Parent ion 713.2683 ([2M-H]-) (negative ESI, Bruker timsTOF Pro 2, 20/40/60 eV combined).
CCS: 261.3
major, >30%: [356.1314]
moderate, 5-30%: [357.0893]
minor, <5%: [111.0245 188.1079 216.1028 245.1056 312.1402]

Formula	C20H20FNO4
Smiles	O=C(O)C1CCN(C(=O)c2cccc(COc3cccc(F)c3)c2)CC1
